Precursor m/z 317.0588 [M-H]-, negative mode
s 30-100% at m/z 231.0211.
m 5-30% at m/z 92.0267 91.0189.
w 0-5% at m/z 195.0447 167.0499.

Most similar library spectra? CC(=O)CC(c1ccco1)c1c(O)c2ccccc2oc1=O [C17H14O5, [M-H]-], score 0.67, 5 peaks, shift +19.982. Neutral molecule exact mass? 318.0659. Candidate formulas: C16H15FN2S2 (0.0 ppm), C8H17ClFN4O4P (+0.2 ppm), C17H15ClO4 (+0.6 ppm), C10H21Cl2N2O3P (-1.9 ppm); 38 CHNOPSFCl formulas within 5 ppm. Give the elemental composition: C17H15ClO4. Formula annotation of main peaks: 231.0211 C13H8ClO2-, 92.0267 C6H4O-, 91.0189 C6H3O-. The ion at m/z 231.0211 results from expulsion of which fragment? C4H6O2. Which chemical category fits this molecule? Benzophenones. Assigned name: Fenofibric acid. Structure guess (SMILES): OC(=O)C(C)(C)Oc1ccc(C(=O)c2ccc(Cl)cc2)cc1. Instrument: Orbitrap ID-X, MSn scans merged into one pseudo-MS2. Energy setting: merged NCE 15/20/40/60.
